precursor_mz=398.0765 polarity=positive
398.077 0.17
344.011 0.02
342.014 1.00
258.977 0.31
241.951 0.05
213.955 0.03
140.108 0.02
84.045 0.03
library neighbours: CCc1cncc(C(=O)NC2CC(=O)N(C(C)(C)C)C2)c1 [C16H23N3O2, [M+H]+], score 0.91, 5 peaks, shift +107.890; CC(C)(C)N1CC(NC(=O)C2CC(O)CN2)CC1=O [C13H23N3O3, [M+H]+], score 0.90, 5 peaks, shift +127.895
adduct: [M+H]+
formula: C17H20ClN3O2S2
fragments: 342.014 C13H13ClN3O2S2+, 258.977 C9H8ClN2OS2+, 241.951 C9H5ClNOS2+
smiles: CC(C)(C)N1CC(NC(=O)Cc2csc(-c3ccc(Cl)s3)n2)CC1=O
name: N-(1-tert-butyl-5-oxopyrrolidin-3-yl)-2-[2-(5-chlorothiophen-2-yl)-1,3-thiazol-4-yl]acetamide
instrument: Bruker timsTOF Pro 2
collision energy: 20 eV
ccs: 200.1
